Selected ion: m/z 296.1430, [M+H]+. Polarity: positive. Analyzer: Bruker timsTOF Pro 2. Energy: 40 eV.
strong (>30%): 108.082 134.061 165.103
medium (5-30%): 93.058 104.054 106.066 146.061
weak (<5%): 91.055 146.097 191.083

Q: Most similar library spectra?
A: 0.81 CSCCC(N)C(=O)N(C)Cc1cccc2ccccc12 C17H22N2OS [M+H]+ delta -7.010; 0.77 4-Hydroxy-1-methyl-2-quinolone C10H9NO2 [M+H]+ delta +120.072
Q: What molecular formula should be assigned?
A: C14H21N3O2S
Q: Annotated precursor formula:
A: C14H22N3O2S+
Q: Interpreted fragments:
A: 165.103 C9H13N2O+, 146.061 C9H8NO+, 134.061 C8H8NO+, 108.082 C7H10N+, 106.066 C7H8N+
Q: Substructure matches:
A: amide; primary amine; thioether; benzene ring
Q: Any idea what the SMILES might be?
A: Cc1cc(C(=O)NC)ccc1NC(=O)C(N)CCSC
